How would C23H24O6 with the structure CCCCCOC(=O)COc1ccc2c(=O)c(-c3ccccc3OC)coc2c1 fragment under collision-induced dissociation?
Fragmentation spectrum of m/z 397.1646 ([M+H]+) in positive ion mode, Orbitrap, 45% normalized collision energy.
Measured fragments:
tall, >30% | 327.0863 [C18H15O6+]
medium, 5-30% | 118.0409 [C8H6O+],165.0542,240.0778 [C15H12O3+],268.0729 [C16H12O4+],269.0806 [C16H13O4+],295.0595 [C17H11O5+],312.0629 [C17H12O6+]
